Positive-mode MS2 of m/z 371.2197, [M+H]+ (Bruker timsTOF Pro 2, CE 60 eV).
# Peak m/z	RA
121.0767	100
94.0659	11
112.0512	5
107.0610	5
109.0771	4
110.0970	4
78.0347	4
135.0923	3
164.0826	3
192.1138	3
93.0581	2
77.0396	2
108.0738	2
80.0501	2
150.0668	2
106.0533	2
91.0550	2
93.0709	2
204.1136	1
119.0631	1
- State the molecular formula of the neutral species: C19H26N6O2
- Identify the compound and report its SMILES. CN(CCC(=O)N1CCC(C2CC2)C1c1n[nH]c(=O)n1C)c1ccncc1
